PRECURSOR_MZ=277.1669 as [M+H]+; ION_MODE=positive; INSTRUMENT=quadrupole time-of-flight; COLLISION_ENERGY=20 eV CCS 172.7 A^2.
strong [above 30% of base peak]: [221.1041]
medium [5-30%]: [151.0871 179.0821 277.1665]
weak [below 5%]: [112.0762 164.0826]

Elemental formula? C14H20N4O2. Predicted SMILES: n1cn(Cc2nc(C(C)(C)C)no2)c(=O)cc1C(C)C.
